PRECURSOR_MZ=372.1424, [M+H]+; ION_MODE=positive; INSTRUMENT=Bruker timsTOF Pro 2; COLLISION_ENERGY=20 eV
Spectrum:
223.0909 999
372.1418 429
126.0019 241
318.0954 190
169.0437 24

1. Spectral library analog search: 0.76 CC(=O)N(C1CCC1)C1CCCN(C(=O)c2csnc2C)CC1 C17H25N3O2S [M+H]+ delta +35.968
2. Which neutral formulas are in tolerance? C16H25N3O3S2 (+3.7 ppm), C12H23ClFN5O5 (-5.5 ppm), C16H28ClF2NS2 (+8.5 ppm); 84 CHNOPSFCl formulas within 10 ppm
3. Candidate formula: C16H25N3O3S2
4. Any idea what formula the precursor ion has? C16H26N3O3S2+
5. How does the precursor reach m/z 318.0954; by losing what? C4H6
6. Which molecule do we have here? N-cyclobutyl-N-[1-(3-methyl-1,2-thiazole-4-carbonyl)azepan-4-yl]methanesulfonamide
7. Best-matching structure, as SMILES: O=S(C)(=O)N(C1CCC1)C1CCCN(C(=O)c2csnc2C)CC1
